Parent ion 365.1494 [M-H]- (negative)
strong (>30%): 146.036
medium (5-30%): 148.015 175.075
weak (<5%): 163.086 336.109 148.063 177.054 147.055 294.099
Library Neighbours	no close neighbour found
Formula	C21H22N2O4
Class	Benzenoids > Benzene and substituted derivatives > Anilides
Smiles	CCOc1ccc2oc(C)c(C(=O)Nc3ccc(N(C)C(C)=O)cc3)c2c1
Name	5-ETHOXY-2-METHYL-N-[4-(N-METHYLACETAMIDO)PHENYL]-1-BENZOFURAN-3-CARBOXAMIDE
Instrument	Orbitrap ID-X
Collision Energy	NCE 45
